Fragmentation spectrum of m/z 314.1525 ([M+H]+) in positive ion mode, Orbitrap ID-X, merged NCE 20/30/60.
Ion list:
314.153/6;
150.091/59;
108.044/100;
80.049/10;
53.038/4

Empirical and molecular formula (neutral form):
C14H23N3O3S
Proposed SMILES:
CCCOc1ccc(CN2CCC(NS(C)(=O)=O)C2)cn1
Structure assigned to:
N-{1-[(6-PROPOXYPYRIDIN-3-YL)METHYL]PYRROLIDIN-3-YL}METHANESULFONAMIDE
